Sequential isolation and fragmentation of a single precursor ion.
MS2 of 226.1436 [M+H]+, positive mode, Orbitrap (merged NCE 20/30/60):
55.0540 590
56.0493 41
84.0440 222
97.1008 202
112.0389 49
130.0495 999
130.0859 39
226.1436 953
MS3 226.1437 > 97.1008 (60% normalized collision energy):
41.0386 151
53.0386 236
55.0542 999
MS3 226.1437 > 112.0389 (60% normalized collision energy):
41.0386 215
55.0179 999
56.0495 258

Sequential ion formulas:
C12H20NO3+ -(C5H7NO3)-> C7H13+
C12H20NO3+ -(C7H14O)-> C5H6NO2+
FORMULA: C12H19NO3
SMILES: C1(=O)CC(C(=O)O)CN1C1CCC(C)CC1
